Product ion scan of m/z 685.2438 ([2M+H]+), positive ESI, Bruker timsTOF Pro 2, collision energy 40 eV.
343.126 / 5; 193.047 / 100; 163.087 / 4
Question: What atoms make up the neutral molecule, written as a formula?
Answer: C19H16F2N2O2
Question: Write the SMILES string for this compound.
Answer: CC(=O)Nc1ccc(NCc2ccc(-c3c(F)cccc3F)o2)cc1
Question: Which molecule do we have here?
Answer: N-[4-({[5-(2,6-difluorophenyl)furan-2-yl]methyl}amino)phenyl]acetamide
